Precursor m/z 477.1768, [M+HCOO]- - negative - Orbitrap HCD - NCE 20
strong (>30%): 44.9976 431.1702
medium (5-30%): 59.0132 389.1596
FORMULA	C23H28O8
FRAGMENTS	431.1702 C23H27O8-, 389.1596 C21H25O7-, 59.0132 C2H3O2-, 44.9976 CHO2-
DIAGNOSTIC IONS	59.0132 = acetate or sugar cross-ring ion
CLASS	Prenol lipids
NAME	Salvinorin A
SMILES	COC(=O)C1CC(OC(C)=O)C(=O)C2C1(C)CCC1C(=O)OC(c3ccoc3)CC12C
